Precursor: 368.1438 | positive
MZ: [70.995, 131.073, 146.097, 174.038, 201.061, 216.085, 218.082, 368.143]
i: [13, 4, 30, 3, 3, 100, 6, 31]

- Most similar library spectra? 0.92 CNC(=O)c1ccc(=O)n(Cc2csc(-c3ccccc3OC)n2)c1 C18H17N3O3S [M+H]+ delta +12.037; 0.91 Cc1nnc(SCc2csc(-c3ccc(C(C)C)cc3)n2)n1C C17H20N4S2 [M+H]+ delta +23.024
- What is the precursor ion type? [M+H]+
- What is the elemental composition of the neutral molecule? C20H21N3O2S
- Can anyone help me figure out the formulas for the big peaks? 216.085 C13H14NS+
- functional_groups: amide; benzene ring; pyridine; thiazole
- Identify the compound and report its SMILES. CNC(=O)c1ccc(=O)n(Cc2csc(-c3ccc(C(C)C)cc3)n2)c1
- MS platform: Bruker timsTOF Pro 2
- Collision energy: 20/40/60 eV combined
- Collision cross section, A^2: 197.1
